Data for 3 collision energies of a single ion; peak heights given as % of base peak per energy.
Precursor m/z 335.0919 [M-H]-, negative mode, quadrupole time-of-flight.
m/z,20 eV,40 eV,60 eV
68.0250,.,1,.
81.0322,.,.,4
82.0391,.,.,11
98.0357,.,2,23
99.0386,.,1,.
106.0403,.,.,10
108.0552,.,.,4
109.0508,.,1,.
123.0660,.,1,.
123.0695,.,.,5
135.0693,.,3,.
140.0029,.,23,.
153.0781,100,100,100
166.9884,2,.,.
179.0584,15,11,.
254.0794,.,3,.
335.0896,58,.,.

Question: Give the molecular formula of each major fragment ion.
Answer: 153.0781 C6H9N4O-, 98.0357 C3H4N3O-, 82.0391 C3H4N3-
Question: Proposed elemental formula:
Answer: C15H17ClN4O3
Question: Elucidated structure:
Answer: c1(Cl)cccc(OC)c1CC(=O)NC1CCOC1c1ncn[nH]1
